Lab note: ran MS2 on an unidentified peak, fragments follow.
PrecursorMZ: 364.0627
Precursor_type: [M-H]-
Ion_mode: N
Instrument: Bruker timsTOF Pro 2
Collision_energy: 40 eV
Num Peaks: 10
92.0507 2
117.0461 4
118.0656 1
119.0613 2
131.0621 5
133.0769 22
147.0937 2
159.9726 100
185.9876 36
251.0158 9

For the [M-H]- case the neutral comes to 364.0627 + 1.0073 = 365.0700 Da.
How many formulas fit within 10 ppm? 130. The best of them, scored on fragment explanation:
C17H17Cl2N3O2 +0.5 ppm, 100%
C10H17Cl2N9S -1.3 ppm, 100%
C11H15N3O11 -1.9 ppm, 100%
Both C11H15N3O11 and C17H17Cl2N3O2 rationalize the MS/MS pattern to the same extent, and the correct formula is C17H17Cl2N3O2 (+0.5 ppm, RDBE 10).
Annotated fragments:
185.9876 C8H6Cl2N-, loss of C9H10N2O2
159.9726 C6H4Cl2N-, loss of C11H12N2O2
133.0769 C8H9N2-, loss of C9H7Cl2NO2
131.0621 C8H7N2-, loss of C9H9Cl2NO2
117.0461 C7H5N2-, loss of C10H11Cl2NO2
Answer: 2-{[4-(3,4-dichlorophenyl)piperazin-1-yl]methyl}pyridine-3-carboxylic acid; C17H17Cl2N3O2; C1CN(Cc2ncccc2C(=O)O)CCN1c1ccc(Cl)c(Cl)c1
Remember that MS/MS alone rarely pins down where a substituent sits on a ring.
